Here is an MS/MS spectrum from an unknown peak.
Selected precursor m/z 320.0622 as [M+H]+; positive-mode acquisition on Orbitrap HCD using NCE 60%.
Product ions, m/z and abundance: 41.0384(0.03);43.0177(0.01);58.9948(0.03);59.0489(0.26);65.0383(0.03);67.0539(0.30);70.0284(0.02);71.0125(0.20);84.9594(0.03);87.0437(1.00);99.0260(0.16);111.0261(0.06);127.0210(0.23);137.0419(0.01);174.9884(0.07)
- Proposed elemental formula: C12H17NO5S2
- In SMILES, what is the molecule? Cc1cc(S(=O)(=O)NC(=O)CC2OCCCO2)sc1C
